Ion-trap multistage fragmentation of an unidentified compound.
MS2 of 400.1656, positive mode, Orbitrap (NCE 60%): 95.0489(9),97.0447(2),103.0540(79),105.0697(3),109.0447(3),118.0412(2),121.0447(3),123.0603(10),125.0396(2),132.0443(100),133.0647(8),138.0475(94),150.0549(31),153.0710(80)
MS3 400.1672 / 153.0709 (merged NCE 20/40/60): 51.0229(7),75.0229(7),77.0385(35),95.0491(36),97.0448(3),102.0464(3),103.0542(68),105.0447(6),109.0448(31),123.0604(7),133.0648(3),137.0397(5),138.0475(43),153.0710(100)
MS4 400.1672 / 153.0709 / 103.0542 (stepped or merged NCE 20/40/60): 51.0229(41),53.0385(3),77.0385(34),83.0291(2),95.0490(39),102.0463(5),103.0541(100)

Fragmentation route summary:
C21H23FN3O4+, minus C12H13N3O3 gives C9H10FO+, minus CH3FO gives C8H7+
- Which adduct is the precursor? [M+H]+
- Which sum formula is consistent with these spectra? C21H22FN3O4
- Any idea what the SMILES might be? CCn1c(=O)c2ccccc2n(CC(=O)NC(C)c2cc(F)ccc2OC)c1=O
